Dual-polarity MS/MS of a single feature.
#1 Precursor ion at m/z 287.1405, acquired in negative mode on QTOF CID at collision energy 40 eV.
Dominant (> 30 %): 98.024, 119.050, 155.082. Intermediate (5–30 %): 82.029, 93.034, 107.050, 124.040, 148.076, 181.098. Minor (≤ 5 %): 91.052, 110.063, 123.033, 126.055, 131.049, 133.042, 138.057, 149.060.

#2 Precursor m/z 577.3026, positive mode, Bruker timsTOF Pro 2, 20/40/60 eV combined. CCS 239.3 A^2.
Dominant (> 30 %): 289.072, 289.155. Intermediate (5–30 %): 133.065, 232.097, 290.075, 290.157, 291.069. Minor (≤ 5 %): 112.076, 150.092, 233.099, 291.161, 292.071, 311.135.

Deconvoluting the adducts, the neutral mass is 288.1478 from 287.1405 as [M-H]-; 288.1477 from 577.3026 as [2M+H]+.
1. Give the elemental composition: C16H20N2O3
2. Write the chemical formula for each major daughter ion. from the [M-H]- precursor, 181.098 C9H13N2O2-; 155.082 C7H11N2O2-; 119.050 C8H7O-; 98.024 C4H4NO2-; 93.034 C6H5O-
3. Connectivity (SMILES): CCN1CC(C(=O)NC2COc3ccccc3C2)CC1=O
